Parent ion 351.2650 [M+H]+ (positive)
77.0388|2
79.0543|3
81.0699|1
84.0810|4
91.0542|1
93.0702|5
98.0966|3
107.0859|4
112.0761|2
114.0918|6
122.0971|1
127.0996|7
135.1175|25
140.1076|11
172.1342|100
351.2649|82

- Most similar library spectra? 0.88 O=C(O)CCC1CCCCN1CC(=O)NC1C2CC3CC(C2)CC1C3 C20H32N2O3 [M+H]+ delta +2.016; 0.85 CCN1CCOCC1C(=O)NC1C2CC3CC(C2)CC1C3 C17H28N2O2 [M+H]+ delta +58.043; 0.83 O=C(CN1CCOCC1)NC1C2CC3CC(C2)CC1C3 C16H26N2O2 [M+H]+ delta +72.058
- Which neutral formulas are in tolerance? C20H34N2O3 (+2.2 ppm), C18H33F3N2O (+9.2 ppm), C25H34O (-9.3 ppm); 17 CHNOPSFCl formulas within 10 ppm
- what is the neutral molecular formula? C20H34N2O3
- What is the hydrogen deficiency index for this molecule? 5
- Structure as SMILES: COCC1CN(C(C)C(=O)NC23CC4CC(CC(C4)C2)C3)CC(C)O1
- Which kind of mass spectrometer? Bruker timsTOF Pro 2
- CE: 20/40/60 eV combined
- Collision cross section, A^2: 195.6
